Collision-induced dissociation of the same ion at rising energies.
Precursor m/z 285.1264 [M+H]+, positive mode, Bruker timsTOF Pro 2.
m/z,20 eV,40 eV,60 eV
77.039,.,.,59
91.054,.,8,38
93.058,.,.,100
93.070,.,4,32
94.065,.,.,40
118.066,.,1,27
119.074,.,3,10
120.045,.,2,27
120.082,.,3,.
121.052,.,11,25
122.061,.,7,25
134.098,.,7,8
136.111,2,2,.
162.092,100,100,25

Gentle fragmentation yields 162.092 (C10H12NO+) as the main ion, while stronger fragmentation makes 93.058 (C6H7N+) the main ion.
Question: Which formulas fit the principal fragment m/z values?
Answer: 162.092 C10H12NO+; 122.061 C7H8NO+; 121.052 C7H7NO+; 120.045 C7H6NO+; 118.066 C8H8N+; 94.065 C6H8N+; 93.058 C6H7N+; 91.054 C7H7+
Question: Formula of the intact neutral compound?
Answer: C13H20N2O3S
Question: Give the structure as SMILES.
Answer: Cc1cc(C(=O)NCCS(C)(=O)=O)c(C)n1C1CC1
